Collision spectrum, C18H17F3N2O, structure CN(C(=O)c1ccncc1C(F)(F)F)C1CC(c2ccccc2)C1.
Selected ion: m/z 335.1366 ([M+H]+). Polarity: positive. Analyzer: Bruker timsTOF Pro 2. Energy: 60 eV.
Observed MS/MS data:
high (>30%):
147.030 [C6H4F3N+]	148.038 [C6H5F3N+]	162.053
mid (5-30%):
91.055	115.055	116.063	128.031	142.047
low (<5%):
78.035	93.058	101.021	122.041	129.070 [C10H9+]	131.087	146.022 [C6H3F3N+]	161.045
CCS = 182.6
